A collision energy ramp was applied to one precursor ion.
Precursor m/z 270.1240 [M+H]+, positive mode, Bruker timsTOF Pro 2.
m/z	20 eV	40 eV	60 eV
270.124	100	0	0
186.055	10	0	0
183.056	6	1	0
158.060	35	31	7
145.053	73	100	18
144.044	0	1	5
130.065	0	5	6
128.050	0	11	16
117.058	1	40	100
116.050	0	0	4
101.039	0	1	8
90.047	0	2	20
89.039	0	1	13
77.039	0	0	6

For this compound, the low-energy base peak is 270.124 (C15H16N3O2+) and the high-energy base peak is 117.058 (C8H7N+).
1. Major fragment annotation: 158.060 C10H8NO+; 145.053 C9H7NO+; 128.050 C9H6N+; 117.058 C8H7N+
2. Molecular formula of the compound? C15H15N3O2
3. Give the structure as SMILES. CC(C)c1nnc(COc2cccc3cccnc23)o1
